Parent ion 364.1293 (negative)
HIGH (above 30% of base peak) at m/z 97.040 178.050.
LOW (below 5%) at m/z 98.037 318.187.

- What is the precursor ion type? [M-H]-
- Neutral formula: C20H19N3O4
- Deduce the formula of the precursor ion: C20H18N3O4-
- Assigned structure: c1ccc(C(=O)OC)cc1C(=O)NC(Cc1nc(C)no1)c1ccccc1
- Exam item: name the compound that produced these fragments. methyl 3-{[2-(3-methyl-1,2,4-oxadiazol-5-yl)-1-phenylethyl]carbamoyl}benzoate
- Instrument: Bruker timsTOF Pro 2
- Energy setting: stepped 20/40/60 eV
- Collision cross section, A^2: 217.3
